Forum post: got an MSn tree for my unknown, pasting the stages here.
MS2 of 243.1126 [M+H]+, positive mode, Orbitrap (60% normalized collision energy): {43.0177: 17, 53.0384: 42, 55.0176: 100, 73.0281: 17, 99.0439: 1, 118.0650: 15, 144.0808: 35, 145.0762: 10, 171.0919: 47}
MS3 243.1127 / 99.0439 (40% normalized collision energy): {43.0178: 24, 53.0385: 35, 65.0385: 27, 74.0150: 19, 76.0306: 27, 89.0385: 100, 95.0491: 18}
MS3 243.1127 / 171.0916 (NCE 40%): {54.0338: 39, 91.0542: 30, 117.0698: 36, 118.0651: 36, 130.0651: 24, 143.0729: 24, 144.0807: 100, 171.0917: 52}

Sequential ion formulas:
C14H15N2O2+, minus C9H8N2 gives C5H7O2+
C14H15N2O2+, minus C3H4O2 gives C11H11N2+
FORMULA	C14H14N2O2
SMILES	O=C(O)C1CCC1n1cc(-c2ccccc2)cn1
